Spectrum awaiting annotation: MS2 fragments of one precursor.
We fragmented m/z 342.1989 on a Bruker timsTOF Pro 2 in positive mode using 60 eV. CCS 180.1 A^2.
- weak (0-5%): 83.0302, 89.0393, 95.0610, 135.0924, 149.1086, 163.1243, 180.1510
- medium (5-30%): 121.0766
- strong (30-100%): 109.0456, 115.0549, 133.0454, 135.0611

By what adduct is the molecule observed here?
[M+H]+
Monoisotopic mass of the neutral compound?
341.1903
Neutral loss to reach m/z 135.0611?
C11H17N3O
Formula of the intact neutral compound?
C20H24FN3O
double_bond_equivalents:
10
Detected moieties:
amide; benzene ring; piperidine; imidazole; aryl fluoride
SMILES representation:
Cn1ccnc1CC1CCCN(C(=O)C2(c3ccc(F)cc3)CC2)C1
